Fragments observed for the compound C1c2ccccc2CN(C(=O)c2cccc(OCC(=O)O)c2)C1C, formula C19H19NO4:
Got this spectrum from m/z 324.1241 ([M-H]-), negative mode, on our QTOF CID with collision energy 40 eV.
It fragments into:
266.1192, 100 [C17H16NO2-] / 136.0411, 20 [C7H6NO2-] / 93.0352, 11 [C6H5O-] / 92.0275, 7 [C6H4O-] / 121.0299, 2 [C7H5O2-] / 264.1031, 2 [C17H14NO2-]
CCS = 177.8
